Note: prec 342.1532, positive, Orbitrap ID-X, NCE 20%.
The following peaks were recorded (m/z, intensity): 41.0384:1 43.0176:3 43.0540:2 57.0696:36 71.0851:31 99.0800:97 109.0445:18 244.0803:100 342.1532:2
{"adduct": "[M+H]+", "neutral_mass": "341.1461", "candidate_formulas": "C14H29Cl2N3S (0.0 ppm), C17H24FNO3S (-0.5 ppm), C12H25ClFN5OS (+2.0 ppm), C10H24FN7OS2 (-2.5 ppm), C12H27N3O4S2 (+4.8 ppm); 22 CHNOPSFCl formulas within 5 ppm", "formula": "C17H24FNO3S", "diagnostic_ions": "109.0445 = fluorobenzyl, 57.0696 = butyl cation", "smiles": "CC(C)(C)CC(=O)N(Cc1ccccc1F)C1CCS(=O)(=O)C1"}
